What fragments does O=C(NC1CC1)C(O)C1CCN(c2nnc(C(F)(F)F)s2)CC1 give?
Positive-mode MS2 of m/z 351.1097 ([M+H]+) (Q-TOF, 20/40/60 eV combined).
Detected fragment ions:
> Masse 77.040, Int. 23
> Masse 170.001, Int. 24
> Masse 182.000, Int. 199
> Masse 248.047, Int. 139
> Masse 266.058, Int. 688
> Masse 294.053, Int. 22
> Masse 351.111, Int. 999
